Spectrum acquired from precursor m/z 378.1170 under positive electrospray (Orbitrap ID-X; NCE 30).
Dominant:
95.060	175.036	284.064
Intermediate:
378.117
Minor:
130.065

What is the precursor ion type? [M+H]+. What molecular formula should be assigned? C17H14F3N5O2. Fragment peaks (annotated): 284.064 C12H9F3N3O2+; 175.036 C8H6F3O+; 95.060 C5H7N2+.
